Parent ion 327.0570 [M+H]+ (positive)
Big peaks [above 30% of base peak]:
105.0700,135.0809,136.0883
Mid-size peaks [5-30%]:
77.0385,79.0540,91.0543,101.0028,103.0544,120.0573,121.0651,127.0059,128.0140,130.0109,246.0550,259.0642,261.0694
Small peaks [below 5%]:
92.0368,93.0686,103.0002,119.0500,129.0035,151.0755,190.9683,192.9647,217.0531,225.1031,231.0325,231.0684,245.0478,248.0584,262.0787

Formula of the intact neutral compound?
C14H15ClN2O3S
Main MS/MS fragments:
135.0809 C9H11O+, 121.0651 C8H9O+, 105.0700 C8H9+
Unsaturation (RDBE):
8
Canonical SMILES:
COc1cc(S(=O)(=O)Nc2ccc(Cl)cn2)c(C)cc1C
Instrument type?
Bruker timsTOF Pro 2
CE:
40 eV
Collision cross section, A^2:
173.9
